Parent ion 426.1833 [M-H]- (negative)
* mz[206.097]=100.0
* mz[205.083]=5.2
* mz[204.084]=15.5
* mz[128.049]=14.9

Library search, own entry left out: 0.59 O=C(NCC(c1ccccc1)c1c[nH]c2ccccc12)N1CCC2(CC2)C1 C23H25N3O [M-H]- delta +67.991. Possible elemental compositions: C26H25N3O3 (+2.3 ppm), C18H36Cl2N3O2P (-3.8 ppm), C21H31F2N3S2 (-5.1 ppm), C19H30FN5OS2 (+7.0 ppm); 126 CHNOPSFCl formulas within 10 ppm. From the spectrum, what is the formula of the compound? C26H25N3O3. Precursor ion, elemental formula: C26H24N3O3-. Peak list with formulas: 206.097 C15H12N-; 128.049 C9H6N-. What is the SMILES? O=C(NC1CCN(C(=O)c2ccco2)CC1)c1cc2ccccc2n1Cc1ccccc1. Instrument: Bruker timsTOF Pro 2. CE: 60 eV. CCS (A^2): 221.7.
